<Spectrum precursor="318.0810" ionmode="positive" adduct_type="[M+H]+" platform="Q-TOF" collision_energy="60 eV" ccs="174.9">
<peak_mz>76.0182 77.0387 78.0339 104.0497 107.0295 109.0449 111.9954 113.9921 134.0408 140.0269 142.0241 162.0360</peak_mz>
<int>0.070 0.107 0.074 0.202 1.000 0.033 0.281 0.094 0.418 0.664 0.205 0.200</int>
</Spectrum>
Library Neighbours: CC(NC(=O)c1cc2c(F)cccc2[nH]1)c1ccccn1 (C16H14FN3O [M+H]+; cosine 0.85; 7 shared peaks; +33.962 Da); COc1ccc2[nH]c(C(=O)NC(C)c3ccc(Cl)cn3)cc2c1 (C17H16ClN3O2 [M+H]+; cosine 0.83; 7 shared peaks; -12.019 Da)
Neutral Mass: 317.0731
Formula: C16H13ClFN3O
Diagnostic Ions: 109.0449 = fluorobenzyl; 77.0387 = phenyl
Rdbe: 11
Smiles: CC(NC(=O)c1cc2c(F)cccc2[nH]1)c1ccc(Cl)cn1
